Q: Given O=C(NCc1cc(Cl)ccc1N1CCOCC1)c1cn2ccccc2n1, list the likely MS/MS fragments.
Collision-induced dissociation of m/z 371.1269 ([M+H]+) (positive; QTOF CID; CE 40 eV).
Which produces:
{"data": [[145.040,0.38],[152.027,0.11],[154.042,0.07],[167.050,0.06],[168.057,0.07],[180.058,0.27],[182.074,0.34],[210.069,1.00]]}
Ion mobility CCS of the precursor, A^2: 187.8
